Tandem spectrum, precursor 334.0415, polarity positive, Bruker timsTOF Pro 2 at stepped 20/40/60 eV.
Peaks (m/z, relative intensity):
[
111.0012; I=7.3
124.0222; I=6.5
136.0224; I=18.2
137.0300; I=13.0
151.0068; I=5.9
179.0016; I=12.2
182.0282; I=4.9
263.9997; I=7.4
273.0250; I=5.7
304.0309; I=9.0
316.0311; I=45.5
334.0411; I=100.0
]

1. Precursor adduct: [M+H]+
2. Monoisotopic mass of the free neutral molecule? 333.0339
3. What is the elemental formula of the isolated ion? C15H13ClN3O2S+
4. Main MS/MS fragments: 316.0311 C15H11ClN3OS+, 304.0309 C14H11ClN3OS+, 179.0016 C8H4ClN2O+, 137.0300 C7H7NS+, 136.0224 C7H6NS+
5. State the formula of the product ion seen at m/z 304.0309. C14H11ClN3OS+
6. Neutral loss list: H2O (water) to 316.0311; CH2O (formaldehyde) to 304.0309
7. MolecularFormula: C15H12ClN3O2S
8. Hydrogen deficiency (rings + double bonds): 11
9. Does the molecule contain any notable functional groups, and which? benzene ring; thiazole; aryl chloride
10. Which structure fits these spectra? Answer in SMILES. Clc1ccccc1-c1noc(-c2cnc(C3CCCO3)s2)n1
